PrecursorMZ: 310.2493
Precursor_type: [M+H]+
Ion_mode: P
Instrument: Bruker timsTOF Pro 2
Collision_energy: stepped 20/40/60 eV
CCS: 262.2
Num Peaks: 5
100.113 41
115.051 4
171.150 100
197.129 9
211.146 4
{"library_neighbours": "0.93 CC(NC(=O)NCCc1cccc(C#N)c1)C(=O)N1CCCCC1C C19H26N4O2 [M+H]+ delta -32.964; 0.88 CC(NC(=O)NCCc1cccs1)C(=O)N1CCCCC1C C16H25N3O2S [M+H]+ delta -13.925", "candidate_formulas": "C10H31N9S (-0.9 ppm), C17H31N3O2 (+1.3 ppm), C15H30F3N3 (+9.2 ppm); 7 CHNOPSFCl formulas within 10 ppm", "formula": "C17H31N3O2", "precursor_ion": "C17H32N3O2+", "groups": "amide; urea; piperidine", "smiles": "CC(NC(=O)NC1CCCCCC1)C(=O)N1CCCCC1C"}
